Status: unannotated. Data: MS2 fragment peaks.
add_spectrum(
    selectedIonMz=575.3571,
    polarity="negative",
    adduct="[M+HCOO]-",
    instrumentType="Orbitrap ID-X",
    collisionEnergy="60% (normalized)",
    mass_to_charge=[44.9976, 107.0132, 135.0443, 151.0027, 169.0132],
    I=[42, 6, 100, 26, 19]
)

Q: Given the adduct [M+HCOO]-, what is the neutral mass? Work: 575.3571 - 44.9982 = 530.3589 Da.
Got 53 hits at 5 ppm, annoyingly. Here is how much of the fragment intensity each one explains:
C25H47FN6O5 -0.6 ppm, 100%
C30H49F3O4 +1.1 ppm, 100%
C28H46N6O4 +1.6 ppm, 100%
C33H48F2O3 +3.3 ppm, 100%
C32H50O6 -3.5 ppm, 100%
Parsimony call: C32H50O6 (-3.5 ppm, RDBE 8) beats C30H49F3O4, which covers the fragments equally but needs more heteroatom kinds.
MS2 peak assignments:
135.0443 C8H7O2-, loss of C25H44O6
107.0132 C6H3O2-, loss of C27H48O6
44.9976 CHO2-, loss of C32H50O6
The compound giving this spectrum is Alisol F 24-acetate, C32H50O6, SMILES CC(=O)OC(C1CC(C)C2=C3CC(O)C4C5(C)CCC(=O)C(C)(C)C5CCC4(C)C3(C)CC2O1)C(C)(C)O.
What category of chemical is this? Prenol lipids
